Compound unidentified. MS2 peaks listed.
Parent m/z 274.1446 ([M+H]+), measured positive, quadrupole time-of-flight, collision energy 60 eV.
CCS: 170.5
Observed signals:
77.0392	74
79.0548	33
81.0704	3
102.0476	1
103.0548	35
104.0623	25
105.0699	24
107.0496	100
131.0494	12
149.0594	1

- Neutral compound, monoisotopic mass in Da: 273.1365
- The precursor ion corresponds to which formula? C16H20NO3+
- Annotate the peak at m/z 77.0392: C6H5+
- Proposed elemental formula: C16H19NO3
- Rings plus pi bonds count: 8
- Proposed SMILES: O=C(O)Cc1ccc(CNC(=O)C2CC=CCC2)cc1
